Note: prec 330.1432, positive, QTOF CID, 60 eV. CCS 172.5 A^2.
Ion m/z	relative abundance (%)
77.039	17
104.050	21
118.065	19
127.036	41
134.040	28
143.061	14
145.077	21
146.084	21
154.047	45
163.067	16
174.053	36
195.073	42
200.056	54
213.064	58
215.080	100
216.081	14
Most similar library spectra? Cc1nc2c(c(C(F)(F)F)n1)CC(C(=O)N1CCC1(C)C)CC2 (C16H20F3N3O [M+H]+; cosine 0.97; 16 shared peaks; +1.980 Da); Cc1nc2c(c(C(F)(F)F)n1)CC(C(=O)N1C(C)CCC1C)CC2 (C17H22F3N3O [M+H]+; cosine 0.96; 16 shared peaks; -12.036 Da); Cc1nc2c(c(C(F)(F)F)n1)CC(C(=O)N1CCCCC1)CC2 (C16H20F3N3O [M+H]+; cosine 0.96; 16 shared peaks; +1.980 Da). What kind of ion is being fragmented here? [M+H]+. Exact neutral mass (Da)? 329.1351. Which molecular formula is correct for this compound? C15H18F3N3O2. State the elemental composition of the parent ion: C15H19F3N3O2+. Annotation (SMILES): Cc1nc2c(c(C(F)(F)F)n1)CC(C(=O)N1CCOCC1)CC2. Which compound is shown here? 2-methyl-6-(morpholine-4-carbonyl)-4-(trifluoromethyl)-5,6,7,8-tetrahydroquinazoline.
